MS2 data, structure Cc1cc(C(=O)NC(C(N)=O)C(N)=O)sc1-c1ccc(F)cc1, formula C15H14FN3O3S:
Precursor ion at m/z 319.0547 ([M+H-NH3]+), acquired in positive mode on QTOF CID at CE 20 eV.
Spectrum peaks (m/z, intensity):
(199.080, 2); (219.028, 100) C12H8FOS+; (221.025, 6); (232.060, 36) C13H11FNS+; (234.057, 2); (275.065, 24) C14H12FN2OS+; (276.049, 4) C14H11FNO2S+; (302.029, 6) C15H9FNO3S+; (319.054, 3) C15H12FN2O3S+
